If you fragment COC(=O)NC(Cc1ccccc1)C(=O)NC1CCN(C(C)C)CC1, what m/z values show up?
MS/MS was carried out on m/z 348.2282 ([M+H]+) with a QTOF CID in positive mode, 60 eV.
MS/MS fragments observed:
**dominant (>30%)** 84.081 [C5H10N+], 118.066 [C8H8N+], 119.073 [C8H9N+], 126.128 [C8H16N+], 128.050 [C9H6N+], 146.061 [C9H8NO+]
**intermediate (5-30%)** 77.039 [C6H5+], 82.065 [C5H8N+], 91.055 [C7H7+], 103.055 [C8H7+], 105.070 [C8H9+], 115.054 [C9H7+], 117.071 [C9H9+], 134.097 [C9H12N+]
**minor (<5%)** 67.054 [C5H7+], 79.054 [C6H7+], 93.070 [C7H9+], 124.113 [C8H14N+], 135.081 [C9H11O+], 178.088 [C10H12NO2+]
CCS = 183.3
